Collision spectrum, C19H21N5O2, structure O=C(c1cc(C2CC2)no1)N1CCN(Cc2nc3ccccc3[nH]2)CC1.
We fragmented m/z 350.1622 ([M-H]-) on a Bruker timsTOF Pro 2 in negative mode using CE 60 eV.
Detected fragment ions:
peak,mass/charge,INTENSITY,annotation
1,108.046,6,C6H6NO-
2,117.045,8,C7H5N2-
3,130.054,100,C8H6N2-
4,142.042,6,C8H4N3-
5,143.062,3,C9H7N2-
6,158.073,3,C9H8N3-
7,170.073,3,C10H8N3-
8,172.088,3,C10H10N3-
CCS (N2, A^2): 188.9
